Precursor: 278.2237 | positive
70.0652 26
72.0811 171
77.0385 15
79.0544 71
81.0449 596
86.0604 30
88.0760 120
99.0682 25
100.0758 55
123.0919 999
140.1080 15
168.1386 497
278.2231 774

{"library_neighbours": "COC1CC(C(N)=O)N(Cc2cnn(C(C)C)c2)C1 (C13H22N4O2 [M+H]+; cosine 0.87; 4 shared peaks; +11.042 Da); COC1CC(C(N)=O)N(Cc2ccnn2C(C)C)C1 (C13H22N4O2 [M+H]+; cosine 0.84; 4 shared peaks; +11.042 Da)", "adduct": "[M+H]+", "neutral_mass": "277.2154", "formula": "C16H27N3O", "smiles": "CC(C)n1ccnc1CN1CCOCC(C2CCC2)C1", "name": "6-cyclobutyl-4-{[1-(propan-2-yl)-1H-imidazol-2-yl]methyl}-1,4-oxazepane", "instrument": "Bruker timsTOF Pro 2", "collision_energy": "20/40/60 eV combined", "ccs": "167.6"}
